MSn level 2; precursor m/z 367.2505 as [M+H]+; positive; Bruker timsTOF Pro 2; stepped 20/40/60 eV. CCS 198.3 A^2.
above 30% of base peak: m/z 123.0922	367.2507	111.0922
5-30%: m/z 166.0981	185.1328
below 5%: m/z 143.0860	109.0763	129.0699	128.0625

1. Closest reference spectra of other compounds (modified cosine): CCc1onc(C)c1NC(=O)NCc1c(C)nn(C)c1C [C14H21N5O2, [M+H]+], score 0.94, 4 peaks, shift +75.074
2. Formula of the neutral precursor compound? C22H30N4O
3. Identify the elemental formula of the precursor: C22H31N4O+
4. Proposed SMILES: Cc1nn(C)c(C)c1CNC(=O)NC1CC2CCC(C)(C)c3cccc1c32
